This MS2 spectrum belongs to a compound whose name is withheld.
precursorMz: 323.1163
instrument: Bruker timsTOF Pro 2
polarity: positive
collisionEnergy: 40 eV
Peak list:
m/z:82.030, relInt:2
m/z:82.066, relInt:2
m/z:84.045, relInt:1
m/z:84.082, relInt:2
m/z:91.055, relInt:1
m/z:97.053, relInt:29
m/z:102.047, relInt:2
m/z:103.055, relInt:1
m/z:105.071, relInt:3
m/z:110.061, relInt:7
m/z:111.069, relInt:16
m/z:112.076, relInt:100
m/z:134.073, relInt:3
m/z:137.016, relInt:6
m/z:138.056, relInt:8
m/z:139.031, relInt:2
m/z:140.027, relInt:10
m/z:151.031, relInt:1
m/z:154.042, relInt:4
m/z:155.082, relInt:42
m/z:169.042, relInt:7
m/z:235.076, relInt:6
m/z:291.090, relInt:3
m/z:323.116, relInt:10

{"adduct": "[M+H]+", "formula": "C16H19ClN2O3", "smiles": "CCc1nc(C)c(C(=O)NC(COC)c2cccc(Cl)c2)o1"}
